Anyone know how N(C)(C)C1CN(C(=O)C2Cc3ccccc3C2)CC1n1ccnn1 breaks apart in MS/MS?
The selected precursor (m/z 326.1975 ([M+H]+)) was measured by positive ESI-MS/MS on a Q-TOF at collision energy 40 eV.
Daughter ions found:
68.050	7%;
70.066	3%;
81.045	3%;
83.061	4%;
84.081	9%;
85.077	3%;
85.089	3%;
91.055	7%;
95.061	3%;
96.069	7%;
96.081	2%;
97.076	3%;
108.069	7%;
109.077	9%;
113.108	13%;
115.055	20%;
117.070	100%;
214.123	6%;
283.168	3%
Collision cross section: 180.9
